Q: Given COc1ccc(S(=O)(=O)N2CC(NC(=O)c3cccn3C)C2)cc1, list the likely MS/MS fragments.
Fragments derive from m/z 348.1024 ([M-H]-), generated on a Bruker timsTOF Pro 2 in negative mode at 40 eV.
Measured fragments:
30-100%	171.0124, 212.0386
5-30%	80.0501, 106.0424, 107.0378, 107.0498, 108.0215, 149.0722, 155.9883, 170.9992, 184.0074, 186.0229
CCS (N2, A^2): 187.4
